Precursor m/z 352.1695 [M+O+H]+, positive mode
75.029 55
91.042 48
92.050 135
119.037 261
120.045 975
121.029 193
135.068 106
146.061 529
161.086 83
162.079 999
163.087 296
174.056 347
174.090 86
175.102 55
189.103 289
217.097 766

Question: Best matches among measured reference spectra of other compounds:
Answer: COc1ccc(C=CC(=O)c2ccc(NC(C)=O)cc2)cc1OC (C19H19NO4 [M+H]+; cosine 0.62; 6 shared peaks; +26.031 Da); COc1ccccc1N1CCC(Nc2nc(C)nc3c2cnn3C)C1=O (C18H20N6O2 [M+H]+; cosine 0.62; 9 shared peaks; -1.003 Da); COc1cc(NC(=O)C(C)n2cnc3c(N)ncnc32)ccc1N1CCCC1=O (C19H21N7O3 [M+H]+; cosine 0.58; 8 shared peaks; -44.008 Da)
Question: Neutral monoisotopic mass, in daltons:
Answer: 335.1667
Question: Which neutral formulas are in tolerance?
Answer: C17H25N3O2S (+1.7 ppm), C14H26FN3O3S (-1.7 ppm), C14H23F6NO (-3.2 ppm), C10H25F3N5O2P (-7.4 ppm), C13H21N9S (+9.7 ppm); 36 CHNOPSFCl formulas within 10 ppm
Question: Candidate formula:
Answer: C17H25N3O2S
Question: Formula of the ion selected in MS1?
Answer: C17H26N3O3S+
Question: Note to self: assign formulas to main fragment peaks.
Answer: 217.097 C12H13N2O2+, 189.103 C11H13N2O+, 174.056 C10H8NO2+, 163.087 C9H11N2O+, 162.079 C9H10N2O+, 146.061 C9H8NO+, 120.045 C7H6NO+, 119.037 C7H5NO+
Question: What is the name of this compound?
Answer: 4-[2-(methylsulfanyl)propanamido]-N-[2-(pyrrolidin-1-yl)ethyl]benzamide
Question: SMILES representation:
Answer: CSC(C)C(=O)Nc1ccc(C(=O)NCCN2CCCC2)cc1
Question: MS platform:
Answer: Bruker timsTOF Pro 2
Question: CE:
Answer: 60 eV
Question: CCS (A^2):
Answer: 194.5
